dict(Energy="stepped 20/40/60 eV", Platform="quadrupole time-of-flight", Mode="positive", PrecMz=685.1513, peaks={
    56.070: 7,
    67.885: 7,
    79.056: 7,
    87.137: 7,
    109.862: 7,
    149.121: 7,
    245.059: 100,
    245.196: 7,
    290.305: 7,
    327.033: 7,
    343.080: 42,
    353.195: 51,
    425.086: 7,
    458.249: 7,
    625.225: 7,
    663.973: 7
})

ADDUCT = [2M+H]+
NEUTRAL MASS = 342.0708
FORMULA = C14H18N2O4S2
SMILES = Cc1ccsc1CN(C)C(=O)c1ccc(CNS(C)(=O)=O)o1
